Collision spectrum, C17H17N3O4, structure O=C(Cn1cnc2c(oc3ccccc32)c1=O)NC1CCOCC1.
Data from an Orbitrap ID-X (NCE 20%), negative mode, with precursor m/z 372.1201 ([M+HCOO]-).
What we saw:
small at m/z 142.0295.
medium at m/z 44.9977, 217.0612.
large at m/z 199.0506, 326.1141.
